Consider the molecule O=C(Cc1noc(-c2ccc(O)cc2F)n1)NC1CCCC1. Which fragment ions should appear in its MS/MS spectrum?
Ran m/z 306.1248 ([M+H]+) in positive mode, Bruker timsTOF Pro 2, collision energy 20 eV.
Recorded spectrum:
tall: 195.057 [C9H8FN2O2+], 221.036 [C10H6FN2O3+], 238.063 [C10H9FN3O3+], 306.125 [C15H17FN3O3+]
medium: 139.020, 193.042 [C9H6FN2O2+], 220.053 [C10H7FN3O2+]
short: 86.096 [C5H12N+], 100.051 [C3H6N3O+], 138.035, 152.051, 156.046, 168.115
